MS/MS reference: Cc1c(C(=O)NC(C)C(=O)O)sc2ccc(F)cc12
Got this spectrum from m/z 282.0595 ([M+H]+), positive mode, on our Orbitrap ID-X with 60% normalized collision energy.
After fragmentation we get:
44.9794,0.07; 68.9793,0.05; 121.0449,0.07; 133.0449,0.03; 145.0107,0.18 = C9H5S+; 165.0170,1.00 = C9H6FS+; 193.0119,0.52 = C10H6FOS+
